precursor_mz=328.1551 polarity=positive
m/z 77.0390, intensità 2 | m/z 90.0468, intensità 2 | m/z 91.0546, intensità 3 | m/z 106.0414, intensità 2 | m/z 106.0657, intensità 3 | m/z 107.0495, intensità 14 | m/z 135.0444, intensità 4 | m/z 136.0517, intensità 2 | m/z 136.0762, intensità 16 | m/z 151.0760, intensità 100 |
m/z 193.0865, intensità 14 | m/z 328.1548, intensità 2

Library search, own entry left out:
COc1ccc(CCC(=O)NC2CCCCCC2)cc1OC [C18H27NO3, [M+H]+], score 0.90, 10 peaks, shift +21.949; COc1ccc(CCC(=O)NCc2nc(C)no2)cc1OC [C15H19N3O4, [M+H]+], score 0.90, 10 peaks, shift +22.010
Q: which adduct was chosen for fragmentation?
[M+H]+
Possible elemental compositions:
C16H22FNO5 (-1.2 ppm), C19H21NO4 (+2.3 ppm), C13H22N5O3P (+5.5 ppm), C9H23Cl2N9 (+7.6 ppm), C12H26FN3O2S2 (+8.5 ppm); 38 CHNOPSFCl formulas within 10 ppm
Suggest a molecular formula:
C19H21NO4
Which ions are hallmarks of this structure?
107.0495 = hydroxybenzyl, 91.0546 = benzyl/tropylium
Structure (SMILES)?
COc1ccc(CCC(=O)N2CCOc3ccccc32)cc1OC
So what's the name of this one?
1-(3,4-dihydro-2H-1,4-benzoxazin-4-yl)-3-(3,4-dimethoxyphenyl)propan-1-one
MS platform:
Bruker timsTOF Pro 2
Collision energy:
20/40/60 eV combined
CCS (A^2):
180.1
